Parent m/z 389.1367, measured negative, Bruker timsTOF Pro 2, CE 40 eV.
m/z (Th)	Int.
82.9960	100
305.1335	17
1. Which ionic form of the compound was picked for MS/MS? [M-H]-
2. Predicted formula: C20H26N2O2S2
3. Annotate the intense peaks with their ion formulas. 305.1335 C16H21N2O2S-, 82.9960 C4H3S-
4. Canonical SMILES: c1csc(C(=O)NC2CC(C)(C)CC(C)(CNC(=O)c3cccs3)C2)c1
